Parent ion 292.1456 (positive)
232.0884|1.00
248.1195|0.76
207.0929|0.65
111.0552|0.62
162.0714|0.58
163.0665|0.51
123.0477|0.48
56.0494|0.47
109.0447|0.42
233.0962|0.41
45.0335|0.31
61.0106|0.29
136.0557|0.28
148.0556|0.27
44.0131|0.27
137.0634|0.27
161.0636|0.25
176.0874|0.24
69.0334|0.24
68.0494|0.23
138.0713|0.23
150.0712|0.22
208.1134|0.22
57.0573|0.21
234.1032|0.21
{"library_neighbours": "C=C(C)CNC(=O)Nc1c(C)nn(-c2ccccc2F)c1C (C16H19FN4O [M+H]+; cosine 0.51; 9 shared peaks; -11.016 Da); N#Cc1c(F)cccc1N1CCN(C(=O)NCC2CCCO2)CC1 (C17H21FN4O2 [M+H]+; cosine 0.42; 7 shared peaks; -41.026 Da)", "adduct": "[M+H]+", "candidate_formulas": "C15H18FN3O2 (+0.1 ppm), C8H18FN9S (-2.3 ppm), C12H19F2N3O3 (-3.9 ppm); 11 CHNOPSFCl formulas within 5 ppm", "formula": "C15H18FN3O2", "fragments": "248.1195 C13H15FN3O+; 232.0884 C12H11FN3O+; 207.0929 C11H12FN2O+; 162.0714 C10H9FN+; 111.0552 C5H7N2O+", "smiles": "CC1CC(=O)NN=C1c1ccc(N2CCOCC2)c(F)c1", "instrument": "Orbitrap ID-X", "collision_energy": "NCE 60%"}
